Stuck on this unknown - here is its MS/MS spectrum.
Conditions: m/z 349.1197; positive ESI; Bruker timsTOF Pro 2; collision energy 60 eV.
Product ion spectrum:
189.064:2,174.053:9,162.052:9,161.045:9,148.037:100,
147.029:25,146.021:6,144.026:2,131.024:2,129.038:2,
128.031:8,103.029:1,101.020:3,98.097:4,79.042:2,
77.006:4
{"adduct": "[M+H]+", "formula": "C15H19F3N2O2S", "smiles": "CCC1(CC)CN(C(=O)c2ccncc2C(F)(F)F)CCS1=O"}
